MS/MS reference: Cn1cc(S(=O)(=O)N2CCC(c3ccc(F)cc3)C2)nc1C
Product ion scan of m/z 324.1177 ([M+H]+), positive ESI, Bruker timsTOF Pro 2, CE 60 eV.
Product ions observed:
major, above 30% of base peak at m/z 95.061,109.046.
moderate, 5-30% at m/z 74.007,83.030,101.017,115.033,115.055,127.055,133.045,134.053,135.060,146.053,147.061,159.023,164.087.
minor, below 5% at m/z 80.037,103.055,121.046,136.059,145.046.
